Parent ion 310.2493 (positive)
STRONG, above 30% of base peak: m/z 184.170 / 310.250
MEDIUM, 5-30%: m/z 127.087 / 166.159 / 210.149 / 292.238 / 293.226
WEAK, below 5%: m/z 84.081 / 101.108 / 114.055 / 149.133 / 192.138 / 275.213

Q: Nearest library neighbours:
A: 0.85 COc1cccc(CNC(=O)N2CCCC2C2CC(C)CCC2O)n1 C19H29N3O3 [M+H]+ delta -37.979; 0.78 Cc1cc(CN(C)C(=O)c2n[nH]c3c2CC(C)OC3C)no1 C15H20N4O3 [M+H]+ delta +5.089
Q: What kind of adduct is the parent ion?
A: [M+H]+
Q: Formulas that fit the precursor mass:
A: C17H31N3O2 (+1.3 ppm), C14H32FN3O3 (-2.4 ppm), C12H32ClN7 (+4.0 ppm), C15H30F3N3 (+9.2 ppm), C13H27N9 (+10.0 ppm); 7 CHNOPSFCl formulas within 10 ppm
Q: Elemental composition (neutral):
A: C17H31N3O2
Q: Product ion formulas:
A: 292.238 C17H30N3O+, 184.170 C11H22NO+, 166.159 C11H20N+
Q: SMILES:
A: CC1CCC(O)C(C2CCCN2C(=O)NCC2(N)CCC2)C1
Q: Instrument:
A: Bruker timsTOF Pro 2
Q: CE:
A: 20 eV
Q: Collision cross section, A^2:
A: 177.1
